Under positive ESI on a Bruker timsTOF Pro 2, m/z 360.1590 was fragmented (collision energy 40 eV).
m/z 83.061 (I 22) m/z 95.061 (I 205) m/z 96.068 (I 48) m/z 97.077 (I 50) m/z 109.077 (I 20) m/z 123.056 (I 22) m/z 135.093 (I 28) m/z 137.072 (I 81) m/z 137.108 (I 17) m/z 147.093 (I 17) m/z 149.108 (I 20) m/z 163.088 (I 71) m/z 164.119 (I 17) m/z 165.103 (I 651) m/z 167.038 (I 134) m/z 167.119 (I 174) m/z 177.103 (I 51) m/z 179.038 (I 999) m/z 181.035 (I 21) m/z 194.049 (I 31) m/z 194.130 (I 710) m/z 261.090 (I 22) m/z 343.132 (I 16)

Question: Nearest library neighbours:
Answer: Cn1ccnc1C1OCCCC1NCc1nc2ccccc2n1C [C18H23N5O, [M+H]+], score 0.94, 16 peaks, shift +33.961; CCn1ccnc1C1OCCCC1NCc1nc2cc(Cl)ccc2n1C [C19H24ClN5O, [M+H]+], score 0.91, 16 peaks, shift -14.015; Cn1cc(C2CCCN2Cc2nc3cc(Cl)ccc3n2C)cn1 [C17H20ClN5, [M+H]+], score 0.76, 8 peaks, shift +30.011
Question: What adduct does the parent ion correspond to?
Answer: [M+H]+
Question: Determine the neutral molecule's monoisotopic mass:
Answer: 359.1513
Question: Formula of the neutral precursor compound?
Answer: C18H22ClN5O
Question: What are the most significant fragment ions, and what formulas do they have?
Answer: 179.038 C9H8ClN2+, 167.119 C9H15N2O+, 167.038 C8H8ClN2+, 97.077 C5H9N2+, 95.061 C5H7N2+
Question: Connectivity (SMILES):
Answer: Cn1ccnc1C1OCCCC1NCc1nc2ccc(Cl)cc2n1C
Question: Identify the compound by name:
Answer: (2S,3S)-N-[(6-chloro-1-methyl-1H-1,3-benzodiazol-2-yl)methyl]-2-(1-methyl-1H-imidazol-2-yl)oxan-3-amine
